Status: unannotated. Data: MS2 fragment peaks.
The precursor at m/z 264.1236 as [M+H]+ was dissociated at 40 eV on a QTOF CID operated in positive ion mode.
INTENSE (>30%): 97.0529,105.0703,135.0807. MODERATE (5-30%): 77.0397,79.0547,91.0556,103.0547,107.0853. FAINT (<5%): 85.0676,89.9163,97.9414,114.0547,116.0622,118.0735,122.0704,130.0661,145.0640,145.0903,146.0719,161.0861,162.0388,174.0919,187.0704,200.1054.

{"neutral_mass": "263.1158", "diagnostic_ions": "77.0397 = phenyl", "formula": "C14H17NO4", "smiles": "Cc1ccc(C)c(OCC(=O)NC2(C(=O)O)CC2)c1"}
